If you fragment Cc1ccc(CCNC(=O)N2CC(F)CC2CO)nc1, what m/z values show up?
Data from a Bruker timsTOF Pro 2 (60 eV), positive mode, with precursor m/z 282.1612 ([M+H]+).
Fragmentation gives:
msms = [(65.0397,3),(77.0395,9),(79.0551,2),(82.0297,3),(82.0661,2),(91.0548,3),(92.0499,33),(102.0716,2),(104.0498,3),(105.0582,2),(106.0655,5),(107.0736,14),(120.0813,100)]
